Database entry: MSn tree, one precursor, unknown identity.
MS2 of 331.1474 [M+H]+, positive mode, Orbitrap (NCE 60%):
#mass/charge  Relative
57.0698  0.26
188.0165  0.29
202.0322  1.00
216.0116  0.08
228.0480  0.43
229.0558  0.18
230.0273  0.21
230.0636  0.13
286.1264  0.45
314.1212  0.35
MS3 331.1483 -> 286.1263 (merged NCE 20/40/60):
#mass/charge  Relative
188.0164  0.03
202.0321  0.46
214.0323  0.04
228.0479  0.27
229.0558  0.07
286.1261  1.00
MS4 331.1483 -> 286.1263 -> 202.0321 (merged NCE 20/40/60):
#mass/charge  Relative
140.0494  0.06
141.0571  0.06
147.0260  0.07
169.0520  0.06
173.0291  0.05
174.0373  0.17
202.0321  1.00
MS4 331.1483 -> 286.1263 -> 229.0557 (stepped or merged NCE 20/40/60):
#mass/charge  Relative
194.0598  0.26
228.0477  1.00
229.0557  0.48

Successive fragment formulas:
C18H23N2O2S+ -(CH3NO)-> C17H20NOS+ -(C6H12)-> C11H8NOS+
C18H23N2O2S+ -(CH3NO)-> C17H20NOS+ -(C4H9)-> C13H11NOS+
FORMULA: C18H22N2O2S
SMILES: CC(C)(C)C1CCc2c(sc3c2C(=O)NC(c2ccco2)N3)C1
